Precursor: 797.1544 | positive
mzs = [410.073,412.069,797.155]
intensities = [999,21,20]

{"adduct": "[2M+Na]+", "formula": "C17H17N5O2S2", "precursor_ion": "C34H34N10NaO4S4+", "instrument": "Bruker timsTOF Pro 2", "collision_energy": "stepped 20/40/60 eV", "ccs": "272.7"}
